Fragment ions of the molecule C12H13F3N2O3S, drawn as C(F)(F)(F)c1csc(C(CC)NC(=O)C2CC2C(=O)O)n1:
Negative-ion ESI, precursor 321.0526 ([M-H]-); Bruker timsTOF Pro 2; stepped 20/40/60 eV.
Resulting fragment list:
**big peaks [30-100%]** 81.9758 [C3NS-] 151.9791 [C4HF3NS-] 321.0516 [C12H12F3N2O3S-]
**mid-size peaks [5-30%]** 124.0779 131.9730 [C4F2NS-] 168.0664 243.0761 301.0476 [C12H11F2N2O3S-]
Collision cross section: 176.8
